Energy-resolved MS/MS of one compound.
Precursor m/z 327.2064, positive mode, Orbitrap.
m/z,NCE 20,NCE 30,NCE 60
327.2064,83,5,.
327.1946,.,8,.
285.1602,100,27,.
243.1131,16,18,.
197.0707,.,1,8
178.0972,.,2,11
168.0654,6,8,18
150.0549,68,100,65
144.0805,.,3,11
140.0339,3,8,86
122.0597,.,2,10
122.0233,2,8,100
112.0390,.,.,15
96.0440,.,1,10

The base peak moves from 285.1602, C17H21N2O2+, at the lowest energy to 122.0233, C6H4NO2+, at the highest.
{"adduct": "[M+H]+", "formula": "C20H26N2O2", "smiles": "CCOc1ncccc1C(=O)Nc1c(C(C)C)cccc1C(C)C", "name": "N-(2,6-diisopropylphenyl)-2-ethoxynicotinamide"}
